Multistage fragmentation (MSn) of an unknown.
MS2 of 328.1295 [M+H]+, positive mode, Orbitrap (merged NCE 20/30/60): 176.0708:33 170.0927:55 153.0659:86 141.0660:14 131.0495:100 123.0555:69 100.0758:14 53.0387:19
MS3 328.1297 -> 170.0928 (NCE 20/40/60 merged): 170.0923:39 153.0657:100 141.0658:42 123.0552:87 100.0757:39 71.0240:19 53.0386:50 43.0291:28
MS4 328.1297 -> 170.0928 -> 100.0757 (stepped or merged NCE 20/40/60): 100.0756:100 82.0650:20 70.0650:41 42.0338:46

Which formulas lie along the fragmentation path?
C17H18N3O4+ -(C10H6O2)-> C7H12N3O2+ -(C2H2N2O)-> C5H10NO+
Q: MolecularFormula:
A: C17H17N3O4
Q: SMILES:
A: C1COCCC1(NC(=O)Cc1coc2ccccc12)c1ncon1
